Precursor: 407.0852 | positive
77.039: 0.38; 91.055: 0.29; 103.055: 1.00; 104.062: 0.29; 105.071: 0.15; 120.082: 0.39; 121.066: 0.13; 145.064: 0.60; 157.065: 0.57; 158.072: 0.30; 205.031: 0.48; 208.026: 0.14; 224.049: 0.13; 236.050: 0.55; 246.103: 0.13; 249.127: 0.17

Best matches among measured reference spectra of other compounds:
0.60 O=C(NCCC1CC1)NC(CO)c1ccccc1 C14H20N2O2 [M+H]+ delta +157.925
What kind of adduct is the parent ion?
[M+H]+
What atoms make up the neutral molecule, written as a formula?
C17H18N4O4S2
Annotate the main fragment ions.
236.050 C10H10N3O2S+, 158.072 C9H8N3+, 120.082 C8H10N+, 105.071 C8H9+, 104.062 C8H8+, 103.055 C8H7+, 91.055 C7H7+, 77.039 C6H5+
Output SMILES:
c1cc(S(N)(=O)=O)ccc1CCNc1ncnc2ccc(S(C)(=O)=O)cc12
Which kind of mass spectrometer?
Bruker timsTOF Pro 2
Energy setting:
60 eV
Collision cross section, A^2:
188.0
